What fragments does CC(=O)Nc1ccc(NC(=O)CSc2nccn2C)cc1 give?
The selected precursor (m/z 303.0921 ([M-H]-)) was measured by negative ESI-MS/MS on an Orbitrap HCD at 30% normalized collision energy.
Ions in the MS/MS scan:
mass/charge: 81.0451; 113.0172; 147.0553; 149.0710; 153.0119; 165.0243; 166.0323; 175.0503; 189.0659; 206.0271; 229.1084; 303.0911
Height: 2; 100; 3; 4; 5; 7; 4; 21; 8; 4; 22; 11
assignment: C4H5N2-; C4H5N2S-; C8H7N2O-; C8H9N2O-; C6H5N2OS-; -; C8H8NOS-; C9H7N2O2-; C10H9N2O2-; C10H8NO2S-; -; C14H15N4O2S-
